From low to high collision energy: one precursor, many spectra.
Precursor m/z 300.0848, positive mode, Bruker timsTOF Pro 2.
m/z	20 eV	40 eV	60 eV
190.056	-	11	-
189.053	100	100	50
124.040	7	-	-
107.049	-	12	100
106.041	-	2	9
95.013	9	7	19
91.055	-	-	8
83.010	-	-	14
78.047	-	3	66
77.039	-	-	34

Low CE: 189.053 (C9H8F3O+) most intense. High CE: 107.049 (C7H7O+) most intense.
Question: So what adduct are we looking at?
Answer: [M+H]+
Question: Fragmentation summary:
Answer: 189.053 C9H8F3O+; 107.049 C7H7O+; 95.013 C5H3O2+; 83.010 C2H2F3+; 78.047 C6H6+; 77.039 C6H5+
Question: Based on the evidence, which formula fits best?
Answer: C14H12F3NO3
Question: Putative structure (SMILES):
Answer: O=C(NCc1ccc(OCC(F)(F)F)cc1)c1ccco1
